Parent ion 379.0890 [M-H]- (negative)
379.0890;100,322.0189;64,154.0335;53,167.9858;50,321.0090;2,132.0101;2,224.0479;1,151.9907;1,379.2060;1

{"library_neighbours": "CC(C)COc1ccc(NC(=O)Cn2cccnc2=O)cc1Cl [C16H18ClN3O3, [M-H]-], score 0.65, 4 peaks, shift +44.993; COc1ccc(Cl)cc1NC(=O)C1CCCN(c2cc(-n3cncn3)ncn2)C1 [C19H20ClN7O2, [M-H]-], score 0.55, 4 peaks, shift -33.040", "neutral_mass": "380.0961", "candidate_formulas": "C18H21ClN2O3S (+0.4 ppm), C14H17ClN8OS (+7.4 ppm), C12H13FN10O2S (+9.2 ppm); 165 CHNOPSFCl formulas within 10 ppm", "formula": "C18H21ClN2O3S", "smiles": "C1CCC(c2ncc(C(=O)Nc3ccc(OCC(C)C)c(Cl)c3)s2)O1", "name": "N-[3-chloro-4-(2-methylpropoxy)phenyl]-2-(oxolan-2-yl)-1,3-thiazole-5-carboxamide", "instrument": "Bruker timsTOF Pro 2", "collision_energy": "20/40/60 eV combined", "ccs": "201.8"}
